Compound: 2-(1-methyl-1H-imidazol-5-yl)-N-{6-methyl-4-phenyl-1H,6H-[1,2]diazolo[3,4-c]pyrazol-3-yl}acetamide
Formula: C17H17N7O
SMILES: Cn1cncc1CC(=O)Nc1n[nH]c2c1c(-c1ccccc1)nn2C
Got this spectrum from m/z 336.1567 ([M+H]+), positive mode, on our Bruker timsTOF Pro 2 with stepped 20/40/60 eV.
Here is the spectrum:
mass,rel. int.,ion
81.0452,0.04,C4H5N2+
95.0609,0.57,C5H7N2+
96.0686,1.00,C5H8N2+
123.0557,0.11,C6H7N2O+
140.0823,0.23,C6H10N3O+
336.1571,0.74,C17H18N7O+
Collision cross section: 184.3
